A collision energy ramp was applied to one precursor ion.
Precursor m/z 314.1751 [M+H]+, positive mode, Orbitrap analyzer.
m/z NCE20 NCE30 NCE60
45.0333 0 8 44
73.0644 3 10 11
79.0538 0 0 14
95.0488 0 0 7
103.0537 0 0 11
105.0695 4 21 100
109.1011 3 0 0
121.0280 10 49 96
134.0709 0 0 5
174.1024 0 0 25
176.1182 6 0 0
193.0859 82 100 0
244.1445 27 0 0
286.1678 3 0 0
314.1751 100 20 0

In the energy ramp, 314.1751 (C19H24NO3+) starts as the base peak and 105.0695 (C8H9+) ends as it.
fragments	193.0859 C11H13O3+, 121.0280 C7H5O2+, 105.0695 C8H9+, 103.0537 C8H7+, 79.0538 C6H7+, 73.0644 C4H9O+, 45.0333 C2H5O+
formula	C19H23NO3
smiles	CCOCCOc1ccc(C(=O)NCCc2ccccc2)cc1
name	4-(2-ethoxyethoxy)-N-(2-phenylethyl)benzamide
